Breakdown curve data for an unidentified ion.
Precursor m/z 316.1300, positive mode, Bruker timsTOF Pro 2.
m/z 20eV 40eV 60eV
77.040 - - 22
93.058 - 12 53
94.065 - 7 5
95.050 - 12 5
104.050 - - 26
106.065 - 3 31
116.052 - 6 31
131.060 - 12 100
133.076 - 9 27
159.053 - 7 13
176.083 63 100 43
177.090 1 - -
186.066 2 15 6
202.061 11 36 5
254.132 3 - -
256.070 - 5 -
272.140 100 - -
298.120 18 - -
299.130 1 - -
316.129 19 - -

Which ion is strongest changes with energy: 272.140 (C15H18N3O2+) at the low end, 131.060 (C8H7N2+) at the high end.
Question: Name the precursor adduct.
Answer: [M+H]+
Question: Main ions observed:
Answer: 298.120 C16H16N3O3+, 272.140 C15H18N3O2+, 202.061 C10H8N3O2+, 186.066 C10H8N3O+, 176.083 C9H10N3O+, 133.076 C8H9N2+, 131.060 C8H7N2+, 106.065 C7H8N+
Question: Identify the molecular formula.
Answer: C16H17N3O4
Question: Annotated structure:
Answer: CC1(C)CC1(C(=O)O)C(=O)Nc1cccc(-n2cc[nH]c2=O)c1
